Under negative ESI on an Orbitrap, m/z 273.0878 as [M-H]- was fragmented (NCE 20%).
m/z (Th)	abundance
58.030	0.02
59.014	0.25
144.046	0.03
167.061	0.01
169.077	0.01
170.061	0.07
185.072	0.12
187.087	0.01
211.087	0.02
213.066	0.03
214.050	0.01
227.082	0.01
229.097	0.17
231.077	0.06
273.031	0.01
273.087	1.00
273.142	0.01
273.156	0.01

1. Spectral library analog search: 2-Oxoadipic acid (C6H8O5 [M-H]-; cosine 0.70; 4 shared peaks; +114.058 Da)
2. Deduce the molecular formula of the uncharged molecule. C14H14N2O4
3. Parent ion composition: C14H13N2O4-
4. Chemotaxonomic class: Carboxylic acids and derivatives / Amino acids, peptides, and analogues
5. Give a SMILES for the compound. [nH]1cc(CC(NC(C)=O)C(=O)O)c2c(=O)ccccc12
